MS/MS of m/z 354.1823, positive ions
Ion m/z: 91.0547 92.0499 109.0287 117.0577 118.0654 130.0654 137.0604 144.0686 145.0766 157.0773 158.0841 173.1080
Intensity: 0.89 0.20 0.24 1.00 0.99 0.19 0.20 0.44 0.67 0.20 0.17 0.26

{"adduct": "[M+H]+", "candidate_formulas": "C13H29ClN5O2P (+0.8 ppm), C12H25ClFN7O2 (+2.2 ppm), C20H23N3O3 (+3.1 ppm); 46 CHNOPSFCl formulas within 10 ppm", "formula": "C20H23N3O3", "precursor_ion": "C20H24N3O3+", "smiles": "CC(C)c1ccoc1C(=O)NC1CC(=O)N(C2CC2)C1c1cccnc1", "name": "N-[(2S,3R)-1-cyclopropyl-5-oxo-2-(pyridin-3-yl)pyrrolidin-3-yl]-3-(propan-2-yl)furan-2-carboxamide", "instrument": "Bruker timsTOF Pro 2", "collision_energy": "60 eV", "ccs": "195.2"}
